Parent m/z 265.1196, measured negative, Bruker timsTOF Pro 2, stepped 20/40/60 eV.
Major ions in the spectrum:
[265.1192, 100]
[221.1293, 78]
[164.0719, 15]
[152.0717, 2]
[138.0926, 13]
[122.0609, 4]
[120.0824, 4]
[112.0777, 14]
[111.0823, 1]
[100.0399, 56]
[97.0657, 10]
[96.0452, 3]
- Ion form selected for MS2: [M-H]-
- Neutral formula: C13H18N2O4
- Structure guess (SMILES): Cc1noc(C)c1CC(C)C(=O)NC1(C(=O)O)CC1
- Best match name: 1-[3-(3,5-dimethyl-1,2-oxazol-4-yl)-2-methylpropanamido]cyclopropane-1-carboxylic acid
